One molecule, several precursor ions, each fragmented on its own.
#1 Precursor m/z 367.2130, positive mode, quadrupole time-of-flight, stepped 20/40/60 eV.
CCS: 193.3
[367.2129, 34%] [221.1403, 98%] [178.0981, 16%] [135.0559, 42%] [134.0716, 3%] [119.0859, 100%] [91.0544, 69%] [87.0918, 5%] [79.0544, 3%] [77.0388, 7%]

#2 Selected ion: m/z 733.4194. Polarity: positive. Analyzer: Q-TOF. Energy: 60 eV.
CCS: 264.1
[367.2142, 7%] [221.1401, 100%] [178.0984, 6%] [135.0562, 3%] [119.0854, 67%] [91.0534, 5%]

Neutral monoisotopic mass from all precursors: 366.2057 from 367.2130 as [M+H]+; 366.2061 from 733.4194 as [2M+H]+.
Formula: C21H26N4O2
Fragments: from the [2M+H]+ precursor, 367.2142 C21H27N4O2+, 221.1401 C11H17N4O+, 178.0984 C9H12N3O+, 119.0854 C9H11+
Smiles: CC(C)(C(=O)N1CCN(C(=O)c2cc(C3CC3)[nH]n2)CC1)c1ccccc1
